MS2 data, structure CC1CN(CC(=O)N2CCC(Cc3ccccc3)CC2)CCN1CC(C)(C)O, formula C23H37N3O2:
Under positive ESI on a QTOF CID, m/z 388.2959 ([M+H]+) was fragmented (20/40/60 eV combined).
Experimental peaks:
MZ = [388.2973, 188.1437, 185.1651, 170.1417, 167.1547, 112.0997, 111.0920, 98.0969]
I = [100, 5, 45, 10, 8, 14, 21, 6]
CCS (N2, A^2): 203.9
